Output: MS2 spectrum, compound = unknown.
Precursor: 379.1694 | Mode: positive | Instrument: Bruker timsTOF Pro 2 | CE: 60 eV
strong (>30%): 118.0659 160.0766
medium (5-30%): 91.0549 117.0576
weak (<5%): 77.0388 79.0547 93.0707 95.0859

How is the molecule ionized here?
[M+H]+
Monoisotopic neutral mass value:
378.1613
Precursor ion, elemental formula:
C19H27N2O4S+
Loss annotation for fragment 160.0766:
C9H17NO3S
Proposed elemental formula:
C19H26N2O4S
Functional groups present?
amide, sulfonamide, benzene ring, pyrrolidine
Can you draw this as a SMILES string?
CC(=O)N1CCc2ccc(S(=O)(=O)N3CCC4(CCOCC4)C3C)cc21
